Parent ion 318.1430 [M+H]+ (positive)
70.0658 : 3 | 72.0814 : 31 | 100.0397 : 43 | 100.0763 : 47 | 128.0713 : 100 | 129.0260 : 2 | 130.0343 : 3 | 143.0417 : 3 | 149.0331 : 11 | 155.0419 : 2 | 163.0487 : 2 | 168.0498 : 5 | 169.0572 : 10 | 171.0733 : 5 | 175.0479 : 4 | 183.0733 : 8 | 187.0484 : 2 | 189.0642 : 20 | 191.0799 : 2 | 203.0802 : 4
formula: C14H18F3N3O2
fragments: 189.0642 C8H8F3N2+; 183.0733 C9H9F2N2+; 169.0572 C8H7F2N2+; 149.0331 C5H4F3N2+; 128.0713 C6H10NO2+; 100.0763 C5H10NO+; 100.0397 C4H6NO2+; 72.0814 C4H10N+
groups: lactone, tertiary amine, imidazole, trifluoromethyl
smiles: CN(CC1CCc2nc(C(F)(F)F)cn2C1)C1CCOC1=O
instrument: Bruker timsTOF Pro 2
collision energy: 60 eV
ccs: 163.4
